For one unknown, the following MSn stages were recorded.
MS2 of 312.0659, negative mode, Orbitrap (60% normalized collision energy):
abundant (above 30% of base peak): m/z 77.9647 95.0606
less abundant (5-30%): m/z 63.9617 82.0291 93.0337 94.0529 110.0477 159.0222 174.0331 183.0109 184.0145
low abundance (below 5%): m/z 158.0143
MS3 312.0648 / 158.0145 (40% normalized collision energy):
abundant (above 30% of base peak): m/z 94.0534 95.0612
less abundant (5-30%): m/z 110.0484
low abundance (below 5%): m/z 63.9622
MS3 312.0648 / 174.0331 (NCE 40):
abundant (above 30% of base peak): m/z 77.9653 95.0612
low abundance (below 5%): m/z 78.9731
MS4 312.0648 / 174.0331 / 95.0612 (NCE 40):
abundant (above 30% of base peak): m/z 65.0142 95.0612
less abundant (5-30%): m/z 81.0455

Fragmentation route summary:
C12H14N3O5S-, minus C7H8NO3 gives C5H6N2O2S-
C12H14N3O5S-, minus C7H6O3 gives C5H8N3O2S-, minus HNO2S gives C5H7N2-
Adduct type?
[M-H]-
MolecularFormula:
C12H15N3O5S
Deduced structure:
Cc1n[nH]c(C)c1S(=O)(=O)NCc1cc(C(=O)O)c(C)o1
